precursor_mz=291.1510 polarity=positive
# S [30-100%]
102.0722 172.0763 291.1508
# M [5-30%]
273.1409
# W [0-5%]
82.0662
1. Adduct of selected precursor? [M+H]+
2. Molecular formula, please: C16H19FN2O2
3. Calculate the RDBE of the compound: 8
4. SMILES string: CC(C)(C#N)c1ccc(C(=O)N2CC(F)CC2CO)cc1
5. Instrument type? Bruker timsTOF Pro 2
6. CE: 20 eV
7. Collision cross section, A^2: 175.7
